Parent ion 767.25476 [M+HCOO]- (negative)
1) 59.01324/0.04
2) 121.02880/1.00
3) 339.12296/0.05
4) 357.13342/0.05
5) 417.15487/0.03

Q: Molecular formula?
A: C38H42O14
Q: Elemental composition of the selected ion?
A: C39H43O16-
Q: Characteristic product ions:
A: 59.01324 = acetate or sugar cross-ring ion
Q: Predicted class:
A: Organic acids and derivatives / Carboxylic acids and derivatives
Q: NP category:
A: Terpenoids > Diterpenoids > Jatrophane diterpenoids
Q: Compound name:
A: Kansuinine B
Q: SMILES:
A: C=C1C(OC(=O)c2ccccc2)C(O)C(=O)C(C)(C)C2OC2C(C)C(=O)C2(OC(C)=O)C(C1OC(=O)c1ccccc1)C(OC(C)=O)C(C)(O)C2O
Q: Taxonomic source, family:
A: Euphorbiaceae
Q: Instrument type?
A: Orbitrap ID-X
Q: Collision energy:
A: 20% (normalized)
